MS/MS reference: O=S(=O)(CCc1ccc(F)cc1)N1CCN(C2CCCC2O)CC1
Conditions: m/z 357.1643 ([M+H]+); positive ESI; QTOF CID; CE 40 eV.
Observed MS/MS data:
[357.1650;78(C17H26FN2O3S+) 339.1543;244(C17H24FN2O2S+) 169.1347;57(C9H17N2O+) 152.1315;449(C9H16N2+) 151.1236;186 137.1082;117 128.1077;210(C7H14NO+) 124.1130;182(C8H14N+) 124.1002;69(C7H12N2+) 123.0924;74 123.0612;999(C8H8F+) 110.0971;237(C7H12N+) 110.0843;58(C6H10N2+) 109.0891;98(C7H11N+) 103.0549;397 99.0923;760(C5H11N2+) 98.0970;165(C6H12N+) 97.0890;116(C6H11N+) 96.0813;72(C6H10N+)]
Collision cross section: 181.1
